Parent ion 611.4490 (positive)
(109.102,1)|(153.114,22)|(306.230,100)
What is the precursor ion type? [2M+H]+
Identify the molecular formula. C16H27N5O
What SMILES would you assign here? CC(CC(=O)Nc1ccn(C2CCNC2)n1)C1CCNCC1
Instrument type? Bruker timsTOF Pro 2
CE: 20/40/60 eV combined
CCS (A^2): 254.4
